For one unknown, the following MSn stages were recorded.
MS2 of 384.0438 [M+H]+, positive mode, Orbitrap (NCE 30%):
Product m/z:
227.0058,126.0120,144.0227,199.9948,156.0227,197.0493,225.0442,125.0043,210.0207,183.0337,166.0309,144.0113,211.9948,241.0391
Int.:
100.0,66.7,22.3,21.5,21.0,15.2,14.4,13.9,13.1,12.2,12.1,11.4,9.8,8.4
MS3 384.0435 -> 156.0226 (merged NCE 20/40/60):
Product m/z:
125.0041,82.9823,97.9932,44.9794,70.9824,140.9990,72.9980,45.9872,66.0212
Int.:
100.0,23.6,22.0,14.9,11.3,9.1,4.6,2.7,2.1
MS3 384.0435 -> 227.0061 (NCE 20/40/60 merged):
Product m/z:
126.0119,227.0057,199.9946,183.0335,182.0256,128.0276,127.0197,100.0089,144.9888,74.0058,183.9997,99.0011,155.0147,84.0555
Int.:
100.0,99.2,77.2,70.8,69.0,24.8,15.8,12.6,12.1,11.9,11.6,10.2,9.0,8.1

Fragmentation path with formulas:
C13H14N5O5S2+ -(C8H8N2O4S)-> C5H6N3OS+
C13H14N5O5S2+ -(C6H7NO4)-> C7H7N4OS2+
FORMULA	C13H13N5O5S2
CLASS	Organoheterocyclic compounds > Lactams > Beta lactams
SMILES	CON=C(C(=O)NC1C(=O)N2C(C(=O)O)=CCSC12)c1csc(N)n1
NAME	ceftizoxime
